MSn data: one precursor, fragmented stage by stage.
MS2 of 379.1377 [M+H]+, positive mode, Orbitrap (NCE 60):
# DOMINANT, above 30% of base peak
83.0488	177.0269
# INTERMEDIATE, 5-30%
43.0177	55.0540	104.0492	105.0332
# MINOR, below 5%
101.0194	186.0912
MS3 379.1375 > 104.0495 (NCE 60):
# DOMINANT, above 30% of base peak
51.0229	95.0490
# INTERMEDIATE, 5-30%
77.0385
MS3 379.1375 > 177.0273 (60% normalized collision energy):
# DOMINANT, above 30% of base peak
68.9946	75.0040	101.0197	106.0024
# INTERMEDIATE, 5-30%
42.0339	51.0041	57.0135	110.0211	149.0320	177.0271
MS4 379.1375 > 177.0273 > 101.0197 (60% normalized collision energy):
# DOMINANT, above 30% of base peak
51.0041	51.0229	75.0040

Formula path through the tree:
C18H18F3N4O2+ -(C12H14N2O)-> C6H4F3N2O+
Based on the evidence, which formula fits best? C18H17F3N4O2
Compound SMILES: Cc1oc(-c2ccccc2)nc1CCNC(=O)c1cn(C)nc1C(F)(F)F
